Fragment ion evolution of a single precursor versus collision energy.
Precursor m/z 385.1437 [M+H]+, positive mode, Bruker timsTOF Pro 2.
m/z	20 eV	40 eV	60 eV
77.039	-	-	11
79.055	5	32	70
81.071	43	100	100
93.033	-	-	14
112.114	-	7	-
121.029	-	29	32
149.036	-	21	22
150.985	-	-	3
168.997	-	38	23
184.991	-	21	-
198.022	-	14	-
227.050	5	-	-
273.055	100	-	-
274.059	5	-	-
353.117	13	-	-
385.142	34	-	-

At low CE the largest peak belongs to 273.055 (C10H13N2O5S+); by high CE, 81.071 (C6H9+) is largest.
fragments	353.117 C16H21N2O5S+, 273.055 C10H13N2O5S+, 198.022 C8H8NO3S+, 184.991 C7H5O4S+, 168.997 C7H5O3S+, 121.029 C7H5O2+, 93.033 C6H5O+, 81.071 C6H9+
formula	C17H24N2O6S
smiles	C(=O)(O)c1ccc(S(=O)(=O)NCC(=O)N(C)C2CCC(OC)CC2)cc1
